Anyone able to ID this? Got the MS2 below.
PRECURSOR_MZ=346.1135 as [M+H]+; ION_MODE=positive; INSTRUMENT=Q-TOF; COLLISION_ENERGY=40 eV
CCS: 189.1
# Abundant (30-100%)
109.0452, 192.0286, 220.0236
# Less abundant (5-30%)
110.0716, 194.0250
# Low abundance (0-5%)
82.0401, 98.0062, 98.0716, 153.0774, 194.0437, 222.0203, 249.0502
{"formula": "C16H16FN5OS", "smiles": "CCn1cnnc1CNC(=O)c1cnc(Cc2ccc(F)cc2)s1"}
